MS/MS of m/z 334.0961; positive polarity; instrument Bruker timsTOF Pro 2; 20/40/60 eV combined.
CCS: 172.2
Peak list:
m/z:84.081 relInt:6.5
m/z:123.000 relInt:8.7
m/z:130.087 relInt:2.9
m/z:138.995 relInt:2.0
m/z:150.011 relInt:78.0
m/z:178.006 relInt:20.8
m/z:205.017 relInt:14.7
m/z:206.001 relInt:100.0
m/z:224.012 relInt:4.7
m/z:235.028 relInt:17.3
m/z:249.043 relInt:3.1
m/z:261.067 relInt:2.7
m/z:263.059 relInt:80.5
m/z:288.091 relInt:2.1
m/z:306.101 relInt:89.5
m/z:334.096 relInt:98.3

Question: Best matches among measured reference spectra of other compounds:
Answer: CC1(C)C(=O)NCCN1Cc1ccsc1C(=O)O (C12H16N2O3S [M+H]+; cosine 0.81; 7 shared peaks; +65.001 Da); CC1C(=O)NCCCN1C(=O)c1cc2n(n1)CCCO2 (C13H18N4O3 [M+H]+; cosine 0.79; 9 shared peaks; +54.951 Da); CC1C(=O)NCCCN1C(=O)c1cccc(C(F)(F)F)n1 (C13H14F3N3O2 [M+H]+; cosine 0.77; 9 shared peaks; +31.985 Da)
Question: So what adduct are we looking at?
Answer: [M+H]+
Question: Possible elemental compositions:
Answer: C16H16ClN3O3 (+2.4 ppm), C14H18ClF2N3S (+3.1 ppm), C16H16ClF4N (-5.8 ppm), C10H14F2N7O2P (-7.9 ppm); 76 CHNOPSFCl formulas within 10 ppm
Question: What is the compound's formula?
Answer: C16H16ClN3O3
Question: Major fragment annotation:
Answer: 306.101 C15H17ClN3O2+, 263.059 C13H12ClN2O2+, 206.001 C10H5ClNO2+, 178.006 C9H5ClNO+, 150.011 C8H5ClN+
Question: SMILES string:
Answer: C1CCN(C(=O)c2coc(-c3ccccc3Cl)n2)C(C)C(=O)N1
